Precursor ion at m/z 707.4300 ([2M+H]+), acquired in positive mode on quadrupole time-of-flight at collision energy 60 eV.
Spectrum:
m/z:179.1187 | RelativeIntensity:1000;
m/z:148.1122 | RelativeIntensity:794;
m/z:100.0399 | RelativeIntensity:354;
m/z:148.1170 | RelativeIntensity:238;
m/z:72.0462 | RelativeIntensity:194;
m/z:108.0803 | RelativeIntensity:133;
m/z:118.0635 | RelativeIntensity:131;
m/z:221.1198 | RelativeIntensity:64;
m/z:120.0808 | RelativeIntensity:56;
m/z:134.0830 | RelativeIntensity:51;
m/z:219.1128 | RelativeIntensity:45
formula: C21H27N3O2
fragments: 179.1187 C10H15N2O+, 148.1122 C10H14N+, 108.0803 C7H10N+, 100.0399 C4H6NO2+, 72.0462 C3H6NO+
smiles: Cc1ccc(NC(=O)CN(C)C(=O)CNc2ccccc2C(C)C)cc1
